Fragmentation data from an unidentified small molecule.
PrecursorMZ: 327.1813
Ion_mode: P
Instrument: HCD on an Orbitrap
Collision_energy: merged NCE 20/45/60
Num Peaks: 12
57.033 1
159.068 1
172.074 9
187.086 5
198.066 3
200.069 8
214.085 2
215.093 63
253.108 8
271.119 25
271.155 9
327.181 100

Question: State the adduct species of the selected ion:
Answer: [M+H]+
Question: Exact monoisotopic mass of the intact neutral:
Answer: 326.1743
Question: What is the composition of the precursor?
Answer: C18H23N4O2+
Question: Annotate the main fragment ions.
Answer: 271.155 C15H19N4O+; 271.119 C14H15N4O2+; 215.093 C11H11N4O+
Question: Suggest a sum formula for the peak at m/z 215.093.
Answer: C11H11N4O+
Question: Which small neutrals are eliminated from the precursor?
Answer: C4H8 (butene) to 271.119
Question: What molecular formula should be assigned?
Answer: C18H22N4O2
Question: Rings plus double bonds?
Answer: 10
Question: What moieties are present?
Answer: amide; methoxy; benzene ring; pyridine; pyrazole
Question: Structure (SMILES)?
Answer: COc1ccc2nc3c(cc2c1)c(NC(=O)CC)nn3CC(C)C
